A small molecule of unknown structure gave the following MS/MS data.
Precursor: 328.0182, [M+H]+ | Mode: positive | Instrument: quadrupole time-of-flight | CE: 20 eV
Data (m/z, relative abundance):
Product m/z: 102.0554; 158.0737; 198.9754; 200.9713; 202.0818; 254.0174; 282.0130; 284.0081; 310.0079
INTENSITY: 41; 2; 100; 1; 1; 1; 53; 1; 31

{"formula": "C13H14BrNO4", "smiles": "COc1ccc(Br)c(CC(=O)NC2(C(=O)O)CC2)c1"}
